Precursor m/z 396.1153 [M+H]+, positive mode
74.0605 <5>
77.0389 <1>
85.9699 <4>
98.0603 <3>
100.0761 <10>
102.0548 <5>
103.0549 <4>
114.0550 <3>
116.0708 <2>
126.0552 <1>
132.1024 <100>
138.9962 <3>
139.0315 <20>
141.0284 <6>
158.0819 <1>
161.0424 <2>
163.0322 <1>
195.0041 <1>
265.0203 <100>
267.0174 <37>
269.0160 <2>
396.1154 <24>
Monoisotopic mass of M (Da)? 395.1070
Q: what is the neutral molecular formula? C18H22ClN3O3S
Fragment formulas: 265.0203 C12H10ClN2OS+, 139.0315 C8H8Cl+, 138.9962 C5H3N2OS+, 132.1024 C6H14NO2+, 103.0549 C8H7+, 102.0548 C4H8NO2+, 100.0761 C5H10NO+, 74.0605 C3H8NO+
What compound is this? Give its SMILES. COCC1CN(C(=O)Nc2ncc(Cc3ccc(C)c(Cl)c3)s2)CCO1
Instrument: Bruker timsTOF Pro 2
Which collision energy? 20/40/60 eV combined
Collision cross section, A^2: 195.6
